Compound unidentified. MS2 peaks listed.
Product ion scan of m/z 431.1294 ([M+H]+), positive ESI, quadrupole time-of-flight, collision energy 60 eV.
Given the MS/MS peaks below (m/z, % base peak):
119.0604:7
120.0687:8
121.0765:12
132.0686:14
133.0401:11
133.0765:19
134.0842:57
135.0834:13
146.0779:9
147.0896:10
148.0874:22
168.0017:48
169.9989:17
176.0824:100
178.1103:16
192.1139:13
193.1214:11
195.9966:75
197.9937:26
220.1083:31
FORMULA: C21H20ClFN4O3
SMILES: Cc1onc(-c2c(F)cccc2Cl)c1C(=O)NCc1ccnc(N2CCOCC2)c1
